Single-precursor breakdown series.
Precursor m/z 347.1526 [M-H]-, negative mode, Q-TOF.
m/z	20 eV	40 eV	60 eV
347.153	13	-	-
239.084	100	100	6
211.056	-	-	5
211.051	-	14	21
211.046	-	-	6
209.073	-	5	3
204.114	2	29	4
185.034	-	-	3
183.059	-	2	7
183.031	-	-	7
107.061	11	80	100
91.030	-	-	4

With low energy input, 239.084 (C14H11N2O2-) is the prominent product ion; with high energy input, 107.061 (C6H7N2-) is.
{"fragments": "239.084 C14H11N2O2-; 211.051 C12H7N2O2-; 204.114 C11H14N3O-; 107.061 C6H7N2-", "formula": "C20H20N4O2", "smiles": "Cc1cccc(NC(=O)C2CCCN2C(=O)c2cccc3[nH]ccc23)n1"}
